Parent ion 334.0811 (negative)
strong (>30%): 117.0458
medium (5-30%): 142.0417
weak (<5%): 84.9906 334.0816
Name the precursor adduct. [M-H]-
Neutral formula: C16H12F3N3O2
Fragment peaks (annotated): 117.0458 C7H5N2-, 84.9906 CF3O-
Enter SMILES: O=C(NCc1ccccc1OC(F)(F)F)c1c[nH]c2ncccc12
Instrument: Bruker timsTOF Pro 2
Collision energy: 40 eV
CCS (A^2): 176.8
